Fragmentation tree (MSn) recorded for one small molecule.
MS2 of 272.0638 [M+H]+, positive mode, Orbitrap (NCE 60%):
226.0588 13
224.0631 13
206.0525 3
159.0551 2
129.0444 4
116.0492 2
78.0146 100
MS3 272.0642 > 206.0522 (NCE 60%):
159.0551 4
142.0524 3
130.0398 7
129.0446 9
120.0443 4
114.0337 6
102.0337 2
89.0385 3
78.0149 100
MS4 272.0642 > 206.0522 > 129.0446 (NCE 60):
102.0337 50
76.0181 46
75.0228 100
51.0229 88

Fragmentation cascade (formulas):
C11H9F3N3O2+ -(CH3FO2)-> C10H6F2N3+ -(C2HF2N)-> C8H5N2+
Give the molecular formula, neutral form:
C11H8F3N3O2
Propose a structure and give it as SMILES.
O=C(O)CNc1nc(C(F)(F)F)nc2ccccc12
Known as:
2-{[2-(trifluoromethyl)quinazolin-4-yl]amino}acetic acid
